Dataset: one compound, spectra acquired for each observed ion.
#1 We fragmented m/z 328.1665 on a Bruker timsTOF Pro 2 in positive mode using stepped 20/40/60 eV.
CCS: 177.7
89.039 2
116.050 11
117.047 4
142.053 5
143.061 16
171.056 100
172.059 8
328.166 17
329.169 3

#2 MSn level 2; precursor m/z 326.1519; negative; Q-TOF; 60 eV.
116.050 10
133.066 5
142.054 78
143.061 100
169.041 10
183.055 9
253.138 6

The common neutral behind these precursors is 327.1592 from 328.1665 as [M+H]+; 327.1592 from 326.1519 as [M-H]-.
Formula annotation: C18H21N3O3
Which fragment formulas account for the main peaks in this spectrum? from the [M-H]- precursor, 183.055 C11H7N2O-; 169.041 C10H5N2O-; 143.061 C9H7N2-; 142.054 C9H6N2-; 116.050 C8H6N-
Propose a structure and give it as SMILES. C(=O)(O)CCC1CCCN(C(=O)c2ccc(-n3cccn3)cc2)C1
